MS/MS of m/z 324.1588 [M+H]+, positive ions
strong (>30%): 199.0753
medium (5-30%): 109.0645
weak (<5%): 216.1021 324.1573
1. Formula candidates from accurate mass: C12H22F5NO3 (-1.4 ppm), C20H21NO3 (-1.9 ppm), C15H24F3NOS (-4.8 ppm); 20 CHNOPSFCl formulas within 5 ppm
2. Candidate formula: C20H21NO3
3. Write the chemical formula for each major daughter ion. 216.1021 C13H14NO2+; 199.0753 C13H11O2+; 109.0645 C7H9O+
4. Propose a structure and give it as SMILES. c1occc1CC(C)NC(=O)c1c(OCC)ccc2ccccc12
5. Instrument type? Orbitrap ID-X
6. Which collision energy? NCE 20%
